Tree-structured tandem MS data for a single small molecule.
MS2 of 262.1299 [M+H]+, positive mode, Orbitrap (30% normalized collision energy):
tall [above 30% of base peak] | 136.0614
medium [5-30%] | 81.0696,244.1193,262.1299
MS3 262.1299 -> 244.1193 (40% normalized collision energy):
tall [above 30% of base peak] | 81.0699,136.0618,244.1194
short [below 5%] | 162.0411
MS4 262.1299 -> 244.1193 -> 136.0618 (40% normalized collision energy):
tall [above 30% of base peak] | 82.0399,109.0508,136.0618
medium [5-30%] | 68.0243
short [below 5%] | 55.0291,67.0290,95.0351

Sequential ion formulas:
C12H16N5O2+ -(H2O)-> C12H14N5O+ -(C7H8O)-> C5H6N5+
formula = C12H15N5O2
smiles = O=C(O)C1CCC(Nc2nccn3cnnc23)CC1
